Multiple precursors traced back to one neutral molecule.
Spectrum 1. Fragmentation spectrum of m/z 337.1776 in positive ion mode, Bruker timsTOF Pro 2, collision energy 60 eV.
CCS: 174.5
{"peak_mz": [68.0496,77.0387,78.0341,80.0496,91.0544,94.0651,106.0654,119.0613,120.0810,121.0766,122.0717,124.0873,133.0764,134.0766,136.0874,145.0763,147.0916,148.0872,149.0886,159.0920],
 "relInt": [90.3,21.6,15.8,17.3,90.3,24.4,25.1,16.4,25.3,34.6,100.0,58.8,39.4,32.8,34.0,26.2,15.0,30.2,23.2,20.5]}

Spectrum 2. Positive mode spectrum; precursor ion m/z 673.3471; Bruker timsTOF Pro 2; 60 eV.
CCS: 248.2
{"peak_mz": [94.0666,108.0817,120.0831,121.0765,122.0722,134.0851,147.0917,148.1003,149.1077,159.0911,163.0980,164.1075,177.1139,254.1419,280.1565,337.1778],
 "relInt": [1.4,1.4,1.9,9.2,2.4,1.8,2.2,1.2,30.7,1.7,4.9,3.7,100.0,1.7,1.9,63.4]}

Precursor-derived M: 336.1703 from 337.1776 as [M+H]+; 336.1699 from 673.3471 as [2M+H]+.
Formula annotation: C18H20N6O. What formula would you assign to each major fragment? from the [2M+H]+ precursor, 337.1778 C18H21N6O+, 177.1139 C9H13N4+, 163.0980 C8H11N4+, 121.0765 C7H9N2+. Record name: 5-({3-cyclopropyl-5H,6H,7H,8H-[1,2,4]triazolo[4,3-a]pyrazin-7-yl}methyl)-3-(3-methylphenyl)-1,2,4-oxadiazole. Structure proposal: Cc1cccc(-c2noc(CN3CCn4c(nnc4C4CC4)C3)n2)c1.
